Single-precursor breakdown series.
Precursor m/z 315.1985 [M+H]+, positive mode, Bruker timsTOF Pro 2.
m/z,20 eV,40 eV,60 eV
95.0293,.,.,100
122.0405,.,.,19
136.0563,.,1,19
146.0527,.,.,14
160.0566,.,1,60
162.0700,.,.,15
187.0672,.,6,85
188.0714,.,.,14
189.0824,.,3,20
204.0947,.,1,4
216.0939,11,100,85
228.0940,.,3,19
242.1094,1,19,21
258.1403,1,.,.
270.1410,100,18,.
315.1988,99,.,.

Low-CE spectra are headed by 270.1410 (C16H17FN3+); high-CE spectra are headed by 95.0293 (C6H4F+).
For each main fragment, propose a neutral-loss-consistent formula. 270.1410 C16H17FN3+; 242.1094 C14H13FN3+; 228.0940 C13H11FN3+; 216.0939 C12H11FN3+; 189.0824 C11H10FN2+; 187.0672 C11H8FN2+; 95.0293 C6H4F+
Assigned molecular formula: C18H23FN4
Which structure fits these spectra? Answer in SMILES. CCNC1CCN(c2nnc(-c3cccc(F)c3)cc2C)CC1
